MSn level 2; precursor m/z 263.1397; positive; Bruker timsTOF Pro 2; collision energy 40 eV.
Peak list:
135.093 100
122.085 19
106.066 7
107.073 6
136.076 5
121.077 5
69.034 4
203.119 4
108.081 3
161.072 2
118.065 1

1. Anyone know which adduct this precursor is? [M+H]+
2. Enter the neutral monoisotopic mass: 262.1317
3. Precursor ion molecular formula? C14H19N2O3+
4. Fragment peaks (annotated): 135.093 C8H11N2+, 122.085 C7H10N2+, 106.066 C7H8N+
5. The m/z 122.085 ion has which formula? C7H10N2+
6. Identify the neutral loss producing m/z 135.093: C6H8O3
7. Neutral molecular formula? C14H18N2O3
8. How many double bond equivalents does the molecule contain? 7
9. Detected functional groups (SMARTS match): ester; amide; methoxy; aniline nitrogen; benzene ring
10. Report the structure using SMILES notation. COC(=O)CNc1cc(NC(=O)C2CC2)ccc1C
